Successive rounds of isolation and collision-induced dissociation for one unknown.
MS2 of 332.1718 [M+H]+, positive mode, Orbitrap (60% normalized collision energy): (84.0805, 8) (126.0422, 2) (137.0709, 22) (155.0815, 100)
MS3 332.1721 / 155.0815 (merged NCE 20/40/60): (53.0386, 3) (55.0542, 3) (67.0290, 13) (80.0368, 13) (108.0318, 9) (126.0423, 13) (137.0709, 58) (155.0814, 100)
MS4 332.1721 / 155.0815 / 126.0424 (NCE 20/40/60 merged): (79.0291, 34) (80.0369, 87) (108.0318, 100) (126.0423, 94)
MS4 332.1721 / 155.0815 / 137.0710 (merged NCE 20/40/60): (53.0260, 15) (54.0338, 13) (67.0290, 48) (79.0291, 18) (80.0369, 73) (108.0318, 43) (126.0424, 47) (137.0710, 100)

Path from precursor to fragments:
C16H22N5O3+, minus C9H11N3O gives C7H11N2O2+, minus C2H5 gives C5H6N2O2+
C16H22N5O3+, minus C9H11N3O gives C7H11N2O2+, minus H2O gives C7H9N2O+
{"formula": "C16H21N5O3", "smiles": "O=C(O)c1cnn(C2CCN(C(=O)c3cc(CCC)[nH]n3)CC2)c1"}
